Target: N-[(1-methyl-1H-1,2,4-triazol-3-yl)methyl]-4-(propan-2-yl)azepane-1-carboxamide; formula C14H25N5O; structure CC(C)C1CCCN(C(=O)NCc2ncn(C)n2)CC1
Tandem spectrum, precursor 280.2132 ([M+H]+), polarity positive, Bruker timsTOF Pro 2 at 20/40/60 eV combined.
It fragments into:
m/z (Th): 83.0857; 84.0817; 96.0558; 126.0917; 139.0621; 142.1596; 168.1389; 280.2139
height: 14; 13; 54; 16; 86; 98; 100; 66
